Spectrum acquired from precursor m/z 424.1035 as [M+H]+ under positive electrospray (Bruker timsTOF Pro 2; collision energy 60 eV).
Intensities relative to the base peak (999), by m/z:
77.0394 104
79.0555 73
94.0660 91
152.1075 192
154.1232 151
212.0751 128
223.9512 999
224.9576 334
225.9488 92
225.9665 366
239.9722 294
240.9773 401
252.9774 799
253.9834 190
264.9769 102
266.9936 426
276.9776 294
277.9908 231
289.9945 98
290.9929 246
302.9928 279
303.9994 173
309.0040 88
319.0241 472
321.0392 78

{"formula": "C19H23BrFN3O2", "smiles": "OC1(CN2CCOCC2)CCN(c2ccc3cc(Br)c(F)cc3n2)CC1"}
